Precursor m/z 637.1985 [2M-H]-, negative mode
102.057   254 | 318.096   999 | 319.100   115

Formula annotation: C14H16F3NO4. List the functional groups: carboxylic acid; amide; benzene ring; trifluoromethyl. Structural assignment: CC(C)(NC(=O)CCc1ccccc1OC(F)(F)F)C(=O)O. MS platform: Bruker timsTOF Pro 2. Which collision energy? 40 eV. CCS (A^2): 238.0.
